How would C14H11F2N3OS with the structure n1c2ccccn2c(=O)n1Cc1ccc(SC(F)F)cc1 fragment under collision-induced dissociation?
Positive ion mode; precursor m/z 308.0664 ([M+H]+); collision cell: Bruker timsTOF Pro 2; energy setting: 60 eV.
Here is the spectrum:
77.039 (8%)
79.055 (13%)
121.011 (2%)
122.019 (5%)
123.027 (100%)
